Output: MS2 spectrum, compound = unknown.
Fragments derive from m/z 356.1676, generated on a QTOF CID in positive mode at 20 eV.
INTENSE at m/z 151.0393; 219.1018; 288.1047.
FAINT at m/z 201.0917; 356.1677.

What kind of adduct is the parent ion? [M+H]+
Monoisotopic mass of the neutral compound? 355.1595
Looking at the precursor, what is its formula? C18H24F2NO4+
For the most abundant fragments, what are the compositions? 288.1047 C13H16F2NO4+; 219.1018 C13H15O3+; 151.0393 C8H7O3+
Formula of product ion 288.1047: C13H16F2NO4+
Loss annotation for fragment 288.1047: C5H8
Neutral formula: C18H23F2NO4
double_bond_equivalents: 7
Contained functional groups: amide, methoxy, benzene ring
Structure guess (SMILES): COc1ccc(C(=O)N2CCOCC(F)(F)C2)c(OC2CCCC2)c1
